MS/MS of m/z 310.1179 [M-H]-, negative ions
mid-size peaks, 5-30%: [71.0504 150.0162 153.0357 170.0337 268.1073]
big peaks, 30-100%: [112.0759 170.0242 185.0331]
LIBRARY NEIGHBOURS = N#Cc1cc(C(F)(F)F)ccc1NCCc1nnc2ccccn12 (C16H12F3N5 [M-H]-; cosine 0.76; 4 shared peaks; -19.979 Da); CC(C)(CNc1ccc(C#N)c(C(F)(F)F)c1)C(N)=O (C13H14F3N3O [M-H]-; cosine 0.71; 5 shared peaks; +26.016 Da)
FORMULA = C15H16F3N3O
PRECURSOR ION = C15H15F3N3O-
FRAGMENTS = 185.0331 C8H4F3N2-, 170.0242 C8H3F3N-, 112.0759 C6H10NO-
SMILES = CC(=O)NC1CCN(c2ccc(C#N)c(C(F)(F)F)c2)CC1
INSTRUMENT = Bruker timsTOF Pro 2
COLLISION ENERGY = 40 eV
CCS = 173.0
